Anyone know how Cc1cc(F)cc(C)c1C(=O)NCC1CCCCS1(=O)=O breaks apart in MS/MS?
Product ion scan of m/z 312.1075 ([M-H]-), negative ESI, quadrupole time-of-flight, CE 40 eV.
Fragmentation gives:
strong (>30%): 63.964 [O2S-] 133.032 [C5H9O2S-]
medium (5-30%): 123.062 [C8H8F-] 166.068 [C9H9FNO-]
weak (<5%): 148.057 [C9H7FN-]
CCS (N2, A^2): 171.2
